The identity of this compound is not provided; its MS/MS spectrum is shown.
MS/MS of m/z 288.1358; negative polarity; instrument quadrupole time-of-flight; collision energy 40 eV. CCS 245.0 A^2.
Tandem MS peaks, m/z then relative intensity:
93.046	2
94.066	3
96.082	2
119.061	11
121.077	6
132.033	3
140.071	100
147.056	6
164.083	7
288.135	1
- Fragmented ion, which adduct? [M-H]-
- State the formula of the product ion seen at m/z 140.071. C7H10NO2-
- State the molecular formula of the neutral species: C15H19N3O3
- Which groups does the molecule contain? carboxylic acid; amide; pyrimidine
- Molecular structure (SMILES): Cc1nccc(CCC(=O)NC2CC(C(=O)O)C3CC23)n1
